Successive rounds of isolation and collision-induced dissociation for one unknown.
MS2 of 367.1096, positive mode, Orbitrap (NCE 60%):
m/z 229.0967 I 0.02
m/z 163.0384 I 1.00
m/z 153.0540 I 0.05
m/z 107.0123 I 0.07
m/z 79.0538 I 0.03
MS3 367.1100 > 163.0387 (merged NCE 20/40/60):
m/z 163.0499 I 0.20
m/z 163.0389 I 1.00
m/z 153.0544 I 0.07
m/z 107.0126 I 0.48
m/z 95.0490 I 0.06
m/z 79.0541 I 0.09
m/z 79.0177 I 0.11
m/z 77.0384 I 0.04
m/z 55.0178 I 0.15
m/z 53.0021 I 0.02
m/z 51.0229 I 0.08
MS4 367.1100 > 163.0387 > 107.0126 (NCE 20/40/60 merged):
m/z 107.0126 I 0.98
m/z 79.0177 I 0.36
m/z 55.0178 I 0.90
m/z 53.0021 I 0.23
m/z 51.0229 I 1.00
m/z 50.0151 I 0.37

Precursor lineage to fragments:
C20H19N2O3S+ -(C11H12N2S)-> C9H7O3+ -(C3H4O)-> C6H3O2+
What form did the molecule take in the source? [M+H]+. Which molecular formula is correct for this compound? C20H18N2O3S. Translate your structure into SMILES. Cc1ccc(-c2csc(NC(=O)c3ccc4c(c3)OCCO4)n2)c(C)c1.
